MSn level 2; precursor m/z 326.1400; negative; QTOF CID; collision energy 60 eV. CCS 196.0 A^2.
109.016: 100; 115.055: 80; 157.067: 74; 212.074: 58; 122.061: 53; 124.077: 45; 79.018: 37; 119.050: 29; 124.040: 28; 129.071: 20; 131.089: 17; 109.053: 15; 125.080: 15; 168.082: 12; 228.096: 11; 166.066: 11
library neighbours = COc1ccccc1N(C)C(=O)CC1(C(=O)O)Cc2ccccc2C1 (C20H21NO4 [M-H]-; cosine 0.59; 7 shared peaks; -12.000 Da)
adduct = [M-H]-
neutral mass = 327.1471
candidate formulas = C19H21NO4 (+0.7 ppm), C14H30ClNOS2 (+4.7 ppm), C9H19F6N5O (-6.4 ppm), C9H20ClF2N9 (-7.8 ppm), C17H20F3NO2 (+8.1 ppm); 40 CHNOPSFCl formulas within 10 ppm
formula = C19H21NO4
rdbe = 10
smiles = Cc1ccccc1C1CC1C(=O)N(C)Cc1cc(C(=O)O)c(C)o1
